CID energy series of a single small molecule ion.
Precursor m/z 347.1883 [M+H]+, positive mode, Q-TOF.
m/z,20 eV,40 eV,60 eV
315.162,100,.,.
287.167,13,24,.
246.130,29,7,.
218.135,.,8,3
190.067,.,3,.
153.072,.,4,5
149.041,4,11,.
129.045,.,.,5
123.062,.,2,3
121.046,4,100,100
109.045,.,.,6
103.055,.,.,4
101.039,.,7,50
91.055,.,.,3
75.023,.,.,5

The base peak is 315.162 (C17H20FN4O+) when the collision energy is low and 121.046 (C8H6F+) when it is high.
{"fragments": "315.162 C17H20FN4O+, 287.167 C16H20FN4+, 246.130 C15H17FNO+, 149.041 C9H6FO+, 121.046 C8H6F+", "formula": "C18H23FN4O2", "smiles": "COC(C)(C(=O)N1CCCC(Cn2cncn2)C1)c1ccccc1F"}
